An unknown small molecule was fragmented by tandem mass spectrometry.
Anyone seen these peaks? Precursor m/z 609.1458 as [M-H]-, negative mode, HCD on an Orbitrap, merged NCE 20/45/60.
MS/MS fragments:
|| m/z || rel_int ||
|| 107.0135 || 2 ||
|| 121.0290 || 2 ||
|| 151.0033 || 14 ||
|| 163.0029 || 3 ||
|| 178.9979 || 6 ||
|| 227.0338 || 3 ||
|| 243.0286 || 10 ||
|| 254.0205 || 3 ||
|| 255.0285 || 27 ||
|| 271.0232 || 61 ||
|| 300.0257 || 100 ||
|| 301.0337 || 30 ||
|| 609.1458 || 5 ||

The [M-H]- assignment implies a neutral mass of 609.1458 + 1.0073 = 610.1531 Da.
Formula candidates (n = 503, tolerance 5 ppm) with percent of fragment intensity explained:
C25H32F2O13S -0.2 ppm, 100%
C21H23FN10O11 -0.2 ppm, 100%
C25H26N10O5S2 +0.3 ppm, 100%
C27H30O16 -0.5 ppm, 100%
Coverage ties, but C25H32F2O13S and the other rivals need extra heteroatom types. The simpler C27H30O16 is right (-0.5 ppm; RDBE 13).
Fragment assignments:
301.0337 C15H9O7-, loss of C12H20O9
300.0257 C15H8O7-, loss of C12H21O9
271.0232 C14H7O6-, loss of C13H22O10
255.0285 C14H7O5-, loss of C13H22O11
163.0029 C8H3O4-, loss of C19H26O12
151.0033 C7H3O4-, loss of C20H26O12; flavonoid A-ring RDA ion (1,3A-)
Predicted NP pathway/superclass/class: Shikimates and Phenylpropanoids > Flavonoids
In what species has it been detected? Hypericum perforatum, Styphnolobium japonicum, Vitis vinifera and 667 more
So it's c12c(O)cc(O)cc1oc(-c1ccc(O)c(O)c1)c(OC1OC(COC3OC(C)C(O)C(O)C3O)C(O)C(O)C1O)c2=O, which fits C27H30O16.
